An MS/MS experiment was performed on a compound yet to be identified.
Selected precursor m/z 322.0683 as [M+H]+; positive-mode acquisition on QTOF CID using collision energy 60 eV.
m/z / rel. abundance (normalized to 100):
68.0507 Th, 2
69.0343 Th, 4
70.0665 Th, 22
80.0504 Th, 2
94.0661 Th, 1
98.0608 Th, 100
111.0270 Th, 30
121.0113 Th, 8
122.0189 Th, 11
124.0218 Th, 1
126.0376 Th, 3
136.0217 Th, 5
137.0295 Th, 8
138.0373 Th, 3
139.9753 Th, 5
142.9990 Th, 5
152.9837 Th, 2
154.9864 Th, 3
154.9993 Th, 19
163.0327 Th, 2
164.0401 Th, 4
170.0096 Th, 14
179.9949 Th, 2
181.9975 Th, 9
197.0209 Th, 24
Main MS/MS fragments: 197.0209 C8H9N2S2+, 98.0608 C5H8NO+, 70.0665 C4H8N+
Calculated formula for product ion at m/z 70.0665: C4H8N+
Suggest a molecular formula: C14H15N3O2S2
RDBE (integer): 9
Give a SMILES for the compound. Cc1ccc(-c2csc(NC(=O)CN3CCCC3=O)n2)s1
Compound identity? N-[4-(5-methylthiophen-2-yl)-1,3-thiazol-2-yl]-2-(2-oxopyrrolidin-1-yl)acetamide
